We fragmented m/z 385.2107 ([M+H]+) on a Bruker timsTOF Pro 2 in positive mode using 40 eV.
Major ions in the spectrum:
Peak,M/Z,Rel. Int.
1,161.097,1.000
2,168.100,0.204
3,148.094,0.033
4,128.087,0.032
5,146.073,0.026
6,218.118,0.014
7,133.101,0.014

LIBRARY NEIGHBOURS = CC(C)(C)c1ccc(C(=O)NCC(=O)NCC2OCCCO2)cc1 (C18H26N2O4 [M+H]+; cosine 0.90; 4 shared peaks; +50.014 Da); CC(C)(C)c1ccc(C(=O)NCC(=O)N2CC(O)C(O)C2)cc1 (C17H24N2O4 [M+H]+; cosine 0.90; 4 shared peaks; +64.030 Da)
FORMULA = C20H27F3N2O2
PRECURSOR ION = C20H28F3N2O2+
SMILES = CC(C)(C)c1ccc(C(=O)NCC(=O)N2CCC(C(F)(F)F)C2(C)C)cc1
NAME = 4-tert-butyl-N-{2-[2,2-dimethyl-3-(trifluoromethyl)pyrrolidin-1-yl]-2-oxoethyl}benzamide
